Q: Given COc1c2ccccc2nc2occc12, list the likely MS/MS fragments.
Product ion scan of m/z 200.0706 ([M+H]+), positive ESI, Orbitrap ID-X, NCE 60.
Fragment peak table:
m_z <- c(78.0463, 102.0463, 105.0572, 128.0494, 129.0571, 133.0522, 144.0808, 161.0471, 185.0472, 200.0708)
h <- c(23, 75, 26, 38, 888, 37, 21, 180, 999, 58)
ion <- c(NA, NA, NA, NA, NA, NA, NA, NA, "C11H7NO2+", "C12H10NO2+")
